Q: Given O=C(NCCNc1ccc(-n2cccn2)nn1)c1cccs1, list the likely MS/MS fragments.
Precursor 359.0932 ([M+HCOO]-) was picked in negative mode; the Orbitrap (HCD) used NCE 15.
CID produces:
DOMINANT (over 30%) at m/z 313.0867.
INTERMEDIATE (5 to 30%) at m/z 44.9977,229.0833.
